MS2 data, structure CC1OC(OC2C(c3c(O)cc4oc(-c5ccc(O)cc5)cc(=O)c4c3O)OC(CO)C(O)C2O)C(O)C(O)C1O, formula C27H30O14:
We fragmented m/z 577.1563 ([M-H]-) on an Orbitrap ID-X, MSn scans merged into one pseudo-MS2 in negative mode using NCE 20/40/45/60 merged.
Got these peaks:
323.054 | 23 C18H11O6- / 311.054 | 33 C17H11O6- / 293.044 | 100 C17H9O5- / 197.081 | 17 / 195.066 | 24 / 175.003 | 68 C9H3O4- / 173.024 | 21 C10H5O3- / 153.092 | 48 / 131.014 | 52 C8H3O2- / 117.035 | 93 / 103.019 | 20 / 59.013 | 52 C2H3O2-
